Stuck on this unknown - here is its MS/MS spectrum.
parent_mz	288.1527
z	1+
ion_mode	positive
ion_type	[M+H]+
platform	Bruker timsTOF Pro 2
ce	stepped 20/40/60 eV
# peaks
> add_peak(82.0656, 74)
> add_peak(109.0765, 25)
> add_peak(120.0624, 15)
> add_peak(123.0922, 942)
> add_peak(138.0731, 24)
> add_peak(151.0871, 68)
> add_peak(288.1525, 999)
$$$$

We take [M+H]+, so the intact neutral weighs 288.1527 - 1.0073 = 287.1454 Da.
Mass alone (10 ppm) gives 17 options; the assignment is C13H19F2N3O2, error +3.1 ppm, RDBE 5.
Can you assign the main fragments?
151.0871 C8H11N2O+, loss of C5H9F2NO
123.0922 C7H11N2+, loss of C6H9F2NO2
82.0656 C5H8N+, loss of C8H12F2N2O2
Likely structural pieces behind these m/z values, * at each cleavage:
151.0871 *C(=O)Cc1c(C)nn(C)c1C
123.0922 *Cc1c(C)nn(C)c1C
Answer: C13H19F2N3O2, c1(C)c(CC(=O)N2CCC(O)(C(F)F)C2)c(C)nn1C
